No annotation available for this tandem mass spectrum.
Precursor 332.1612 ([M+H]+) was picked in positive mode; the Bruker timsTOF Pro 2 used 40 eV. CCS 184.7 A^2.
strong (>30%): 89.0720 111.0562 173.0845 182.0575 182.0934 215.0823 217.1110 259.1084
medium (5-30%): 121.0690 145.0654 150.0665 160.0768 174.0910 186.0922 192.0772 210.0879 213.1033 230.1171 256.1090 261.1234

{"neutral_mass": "331.1532", "precursor_ion": "C17H22N3O4+", "formula": "C17H21N3O4", "rdbe": "9", "smiles": "COCc1nc(O)cc(N2CCOC(c3cccc(OC)c3)C2)n1"}
